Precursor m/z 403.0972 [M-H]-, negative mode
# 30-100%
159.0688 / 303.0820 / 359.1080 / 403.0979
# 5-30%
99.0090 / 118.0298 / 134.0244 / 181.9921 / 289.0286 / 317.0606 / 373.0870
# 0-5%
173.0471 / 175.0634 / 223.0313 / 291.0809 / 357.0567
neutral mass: 404.1042
formula: C19H20N2O6S
neutral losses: CO2 (carbon dioxide) to 359.1080
groups: carboxylic acid; lactam; aniline nitrogen; sulfonamide; benzene ring
smiles: CCOc1cccc(NS(=O)(=O)c2ccc(N3CC(C(=O)O)CC3=O)cc2)c1
instrument: Bruker timsTOF Pro 2
collision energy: 20/40/60 eV combined
ccs: 188.0
